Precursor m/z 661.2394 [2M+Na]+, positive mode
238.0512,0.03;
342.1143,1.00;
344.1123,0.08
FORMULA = C17H21NO3S
PRECURSOR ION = C34H42N2NaO6S2+
FRAGMENTS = 342.1143 C17H21NNaO3S+, 238.0512 C9H13NNaO3S+
GROUPS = methoxy, sulfonamide, benzene ring
SMILES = c1c(C)c(C)cc(OC)c1S(=O)(=O)NC(C)c1ccccc1
NAME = 2-methoxy-4,5-dimethyl-N-(1-phenylethyl)benzene-1-sulfonamide
INSTRUMENT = Bruker timsTOF Pro 2
COLLISION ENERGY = 40 eV
CCS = 253.8
